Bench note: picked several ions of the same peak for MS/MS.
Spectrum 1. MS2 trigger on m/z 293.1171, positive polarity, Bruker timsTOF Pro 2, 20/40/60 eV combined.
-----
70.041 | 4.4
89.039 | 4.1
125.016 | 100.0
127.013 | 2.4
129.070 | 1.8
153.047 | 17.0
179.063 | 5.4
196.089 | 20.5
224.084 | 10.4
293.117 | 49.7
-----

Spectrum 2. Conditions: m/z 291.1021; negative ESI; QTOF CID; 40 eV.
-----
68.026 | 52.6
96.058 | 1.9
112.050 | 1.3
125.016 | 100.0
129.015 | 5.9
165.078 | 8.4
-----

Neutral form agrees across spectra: 292.1098 from 293.1171 as [M+H]+; 292.1094 from 291.1021 as [M-H]-.
1. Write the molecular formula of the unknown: C14H17ClN4O
2. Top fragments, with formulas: from the [M+H]+ precursor, 224.084 C12H15ClNO+; 196.089 C11H15ClN+; 153.047 C9H10Cl+; 125.016 C7H6Cl+; 70.041 C2H4N3+
3. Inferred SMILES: CC(Cc1ccc(Cl)cc1)NC(=O)C(C)n1cncn1
